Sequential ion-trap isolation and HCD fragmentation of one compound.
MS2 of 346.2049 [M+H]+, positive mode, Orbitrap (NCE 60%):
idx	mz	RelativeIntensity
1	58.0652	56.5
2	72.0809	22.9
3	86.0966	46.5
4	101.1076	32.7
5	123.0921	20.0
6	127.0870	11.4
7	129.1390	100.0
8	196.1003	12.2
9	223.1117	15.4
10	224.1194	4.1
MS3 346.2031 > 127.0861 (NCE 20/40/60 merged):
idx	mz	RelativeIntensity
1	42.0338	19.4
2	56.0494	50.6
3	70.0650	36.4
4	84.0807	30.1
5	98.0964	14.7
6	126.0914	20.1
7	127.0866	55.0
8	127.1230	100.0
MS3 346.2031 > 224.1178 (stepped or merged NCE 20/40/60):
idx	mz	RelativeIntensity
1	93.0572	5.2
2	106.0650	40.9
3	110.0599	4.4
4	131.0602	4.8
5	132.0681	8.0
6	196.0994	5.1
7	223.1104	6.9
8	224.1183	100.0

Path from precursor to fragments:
C18H25FN5O+ -(C12H14FN3)-> C6H11N2O+
{"formula": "C18H24FN5O", "smiles": "CCN1CCCN(C(=O)Nc2cnn(-c3ccccc3F)c2C)CC1"}
